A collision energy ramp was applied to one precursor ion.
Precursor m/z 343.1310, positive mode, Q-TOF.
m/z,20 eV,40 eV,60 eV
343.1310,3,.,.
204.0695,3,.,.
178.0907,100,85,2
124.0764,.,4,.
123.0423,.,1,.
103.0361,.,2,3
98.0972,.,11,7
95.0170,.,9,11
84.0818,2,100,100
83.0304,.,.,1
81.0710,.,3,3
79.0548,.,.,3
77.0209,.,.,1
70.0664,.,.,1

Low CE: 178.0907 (C7H16NO2S+) most intense. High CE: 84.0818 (C5H10N+) most intense.
- Ion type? [M+H]+
- Peak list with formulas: 178.0907 C7H16NO2S+, 98.0972 C6H12N+, 95.0170 C2H7O2S+, 84.0818 C5H10N+
- Formula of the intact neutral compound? C13H21F3N2O3S
- Canonical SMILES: CS(=O)(=O)CC1CCCCN1C(=O)NC1CC(C(F)(F)F)C1
